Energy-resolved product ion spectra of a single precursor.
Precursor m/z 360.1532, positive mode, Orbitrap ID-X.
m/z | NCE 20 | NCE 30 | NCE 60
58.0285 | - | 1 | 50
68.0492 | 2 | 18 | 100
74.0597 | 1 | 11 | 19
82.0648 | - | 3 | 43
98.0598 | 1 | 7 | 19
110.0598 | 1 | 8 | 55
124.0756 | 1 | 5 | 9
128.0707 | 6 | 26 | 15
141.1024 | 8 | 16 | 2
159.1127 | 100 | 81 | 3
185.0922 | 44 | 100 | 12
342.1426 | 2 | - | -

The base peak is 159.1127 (C7H15N2O2+) when the collision energy is low and 68.0492 (C4H6N+) when it is high.
Q: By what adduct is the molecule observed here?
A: [M+H]+
Q: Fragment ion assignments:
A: 185.0922 C8H13N2O3+, 159.1127 C7H15N2O2+, 141.1024 C7H13N2O+, 128.0707 C6H10NO2+, 110.0598 C6H8NO+, 98.0598 C5H8NO+, 82.0648 C5H8N+, 74.0597 C3H8NO+
Q: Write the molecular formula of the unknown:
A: C16H20F3N3O3
Q: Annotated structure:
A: CNC(=O)CC1CN(C(=O)NCc2cccc(C(F)(F)F)c2)CC1O
